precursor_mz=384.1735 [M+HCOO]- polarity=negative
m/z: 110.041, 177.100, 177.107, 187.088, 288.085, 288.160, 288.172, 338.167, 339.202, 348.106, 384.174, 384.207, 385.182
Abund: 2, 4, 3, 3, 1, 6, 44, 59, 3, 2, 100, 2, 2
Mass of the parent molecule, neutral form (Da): 339.1758
Candidate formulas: C17H23F2N3O2 (-1.6 ppm), C13H30N3O3PS (+2.2 ppm), C14H24F3N3O3 (-5.0 ppm), C15H28F2NO3P (-6.5 ppm), C17H26FN3OS (-8.2 ppm); 31 CHNOPSFCl formulas within 10 ppm
Write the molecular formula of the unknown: C17H23F2N3O2
Which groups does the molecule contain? aniline nitrogen, urea, benzene ring, pyrrolidine
Proposed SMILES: CC1(NC(=O)NC2CCN(c3ccccc3OC(F)F)C2)CCC1
Which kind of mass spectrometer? Bruker timsTOF Pro 2
Energy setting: 20 eV
CCS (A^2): 189.9
